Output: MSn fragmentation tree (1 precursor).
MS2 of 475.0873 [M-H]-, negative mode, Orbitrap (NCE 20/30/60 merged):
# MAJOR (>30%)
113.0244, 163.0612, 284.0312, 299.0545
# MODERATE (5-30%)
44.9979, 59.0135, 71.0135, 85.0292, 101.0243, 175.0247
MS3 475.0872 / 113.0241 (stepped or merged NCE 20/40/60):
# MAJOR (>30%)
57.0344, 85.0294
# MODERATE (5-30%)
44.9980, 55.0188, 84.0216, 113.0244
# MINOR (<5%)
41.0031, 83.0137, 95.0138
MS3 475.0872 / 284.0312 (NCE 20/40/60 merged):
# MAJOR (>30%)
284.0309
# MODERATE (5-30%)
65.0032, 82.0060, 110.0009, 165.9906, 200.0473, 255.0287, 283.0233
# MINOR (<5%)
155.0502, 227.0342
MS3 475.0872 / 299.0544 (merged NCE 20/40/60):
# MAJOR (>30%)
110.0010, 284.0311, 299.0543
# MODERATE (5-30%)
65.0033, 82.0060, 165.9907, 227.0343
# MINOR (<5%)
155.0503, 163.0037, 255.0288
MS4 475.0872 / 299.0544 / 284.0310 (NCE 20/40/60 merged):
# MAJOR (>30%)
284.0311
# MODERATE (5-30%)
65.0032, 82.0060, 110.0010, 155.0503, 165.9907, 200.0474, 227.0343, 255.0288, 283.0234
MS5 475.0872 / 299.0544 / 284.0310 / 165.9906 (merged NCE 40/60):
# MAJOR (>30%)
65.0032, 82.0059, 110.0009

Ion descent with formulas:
C22H19O12-, minus C17H14O9 gives C5H5O3-
C22H19O12-, minus C7H11O6 gives C15H8O6-
C22H19O12-, minus C6H8O6 gives C16H11O6-, minus CH3 gives C15H8O6-
formula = C22H20O12
name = 6-O-Methylscutellarin
smiles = OC(=O)C1OC(Oc2cc3oc(-c4ccc(O)cc4)cc(=O)c3c(O)c2OC)C(O)C(O)C1O
